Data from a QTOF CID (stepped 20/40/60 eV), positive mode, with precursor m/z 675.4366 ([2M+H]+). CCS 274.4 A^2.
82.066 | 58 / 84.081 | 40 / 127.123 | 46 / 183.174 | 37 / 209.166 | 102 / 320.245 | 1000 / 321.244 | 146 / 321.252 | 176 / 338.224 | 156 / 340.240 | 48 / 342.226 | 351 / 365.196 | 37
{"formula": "C21H27N3O", "fragments": "84.081 C5H10N+; 82.066 C5H8N+", "smiles": "CN1CCC(NC(=O)CN(Cc2ccccc2)c2ccccc2)CC1"}
